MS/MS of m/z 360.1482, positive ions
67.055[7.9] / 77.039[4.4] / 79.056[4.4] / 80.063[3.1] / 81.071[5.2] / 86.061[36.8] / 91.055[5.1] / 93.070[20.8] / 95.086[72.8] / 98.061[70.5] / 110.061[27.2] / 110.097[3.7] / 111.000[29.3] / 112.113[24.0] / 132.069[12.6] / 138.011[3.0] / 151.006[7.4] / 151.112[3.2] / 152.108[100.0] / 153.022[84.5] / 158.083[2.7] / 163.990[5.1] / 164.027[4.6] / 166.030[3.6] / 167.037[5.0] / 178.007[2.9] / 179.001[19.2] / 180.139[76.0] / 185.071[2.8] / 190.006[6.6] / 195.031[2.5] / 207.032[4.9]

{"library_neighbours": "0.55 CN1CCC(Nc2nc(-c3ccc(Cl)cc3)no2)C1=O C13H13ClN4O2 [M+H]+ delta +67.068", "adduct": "[M+H]+", "candidate_formulas": "C14H19F2N5O4 (+1.1 ppm), C19H22ClN3O2 (+2.4 ppm), C25H17N3 (-3.7 ppm), C10H26N5O5PS (+4.7 ppm), C20H25NOS2 (+8.8 ppm); 69 CHNOPSFCl formulas within 10 ppm", "formula": "C19H22ClN3O2", "smiles": "O=C(CCCc1nc(-c2ccc(Cl)cc2)no1)N1CCC2(CCC2)C1", "instrument": "Bruker timsTOF Pro 2", "collision_energy": "60 eV", "ccs": "191.0"}
